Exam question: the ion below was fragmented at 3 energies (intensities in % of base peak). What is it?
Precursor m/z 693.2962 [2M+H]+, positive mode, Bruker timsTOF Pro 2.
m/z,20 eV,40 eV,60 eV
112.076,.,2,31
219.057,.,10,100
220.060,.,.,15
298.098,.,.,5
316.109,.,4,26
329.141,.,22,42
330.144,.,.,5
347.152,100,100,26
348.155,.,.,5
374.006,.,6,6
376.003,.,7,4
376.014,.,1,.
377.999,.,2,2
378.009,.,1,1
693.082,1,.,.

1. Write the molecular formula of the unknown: C17H19FN4O3
2. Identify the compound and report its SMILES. Cc1ccc(F)c(-n2cc(O)c(C(=O)NC3CCC(=O)N(C)C3)n2)c1
